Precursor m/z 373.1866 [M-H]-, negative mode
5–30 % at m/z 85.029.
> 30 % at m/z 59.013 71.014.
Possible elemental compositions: C20H27FN4S (-0.5 ppm), C18H30O8 (-0.5 ppm), C13H27N8O3P (-1.3 ppm), C14H27ClN8O2 (-1.8 ppm), C17H25F3N4O2 (+2.4 ppm); 33 CHNOPSFCl formulas within 5 ppm. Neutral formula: C18H30O8. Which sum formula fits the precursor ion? C18H29O8-. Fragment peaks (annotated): 85.029 C4H5O2-; 71.014 C3H3O2-; 59.013 C2H3O2-. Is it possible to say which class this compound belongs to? Fatty Acyls / Fatty acyl glycosides. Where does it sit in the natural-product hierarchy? Fatty acids > Octadecanoids > Jasmonic acids. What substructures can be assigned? carboxylic acid; alcohol; glycoside. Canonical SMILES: CCC=CCC1C(CC(=O)O)CCC1OC1OC(CO)C(O)C(O)C1O. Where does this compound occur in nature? Perilla frutescens. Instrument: Orbitrap ID-X. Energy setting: 60% (normalized).
